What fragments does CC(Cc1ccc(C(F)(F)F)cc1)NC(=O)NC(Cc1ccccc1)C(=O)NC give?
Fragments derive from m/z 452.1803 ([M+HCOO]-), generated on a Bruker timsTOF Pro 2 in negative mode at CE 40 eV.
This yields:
strong (>30%): 85.041 [C3H5N2O-] 160.077 [C10H10NO-] 177.103 [C10H13N2O-]
medium (5-30%): 91.056 [C7H7-] 159.043 [C8H6F3-] 203.083 [C11H11N2O2-]
